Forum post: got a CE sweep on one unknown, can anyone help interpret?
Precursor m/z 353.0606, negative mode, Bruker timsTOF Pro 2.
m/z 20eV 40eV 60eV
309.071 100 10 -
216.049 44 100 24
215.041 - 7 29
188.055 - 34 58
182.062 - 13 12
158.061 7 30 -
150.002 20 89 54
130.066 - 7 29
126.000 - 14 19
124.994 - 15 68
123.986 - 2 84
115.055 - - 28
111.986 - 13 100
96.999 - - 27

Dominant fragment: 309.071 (C17H13N2O2S-) at low energy, 111.986 (C4H2NOS-) at high energy.
{"adduct": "[M-H]-", "formula": "C18H14N2O4S", "smiles": "c12ccccc1CC(C(=O)O)N(C(=O)c1cnc(-c3ccco3)s1)C2"}
